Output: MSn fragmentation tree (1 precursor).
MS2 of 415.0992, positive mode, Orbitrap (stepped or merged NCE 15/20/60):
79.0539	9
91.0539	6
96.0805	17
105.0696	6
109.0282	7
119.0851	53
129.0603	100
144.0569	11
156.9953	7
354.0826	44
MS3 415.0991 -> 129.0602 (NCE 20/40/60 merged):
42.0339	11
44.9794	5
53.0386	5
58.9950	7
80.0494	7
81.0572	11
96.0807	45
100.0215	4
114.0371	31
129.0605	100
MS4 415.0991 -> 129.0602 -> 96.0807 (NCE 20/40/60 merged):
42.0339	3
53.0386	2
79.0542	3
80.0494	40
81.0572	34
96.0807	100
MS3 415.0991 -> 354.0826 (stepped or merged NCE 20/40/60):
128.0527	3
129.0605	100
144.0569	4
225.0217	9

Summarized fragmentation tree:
C17H23N2O6S2+ -(C11H12NO6S)-> C6H11NS+ -(HS)-> C6H10N+
C17H23N2O6S2+ -(CH3NO2)-> C16H20NO4S2+
{"adduct": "[M+H]+", "formula": "C17H22N2O6S2", "class": "Benzenoids > Benzene and substituted derivatives", "smiles": "O=S(=O)(c1ccc(OCC#CCO)cc1)N1CCSC(C)(C)C1C(=O)NO", "name": "Apratastat"}
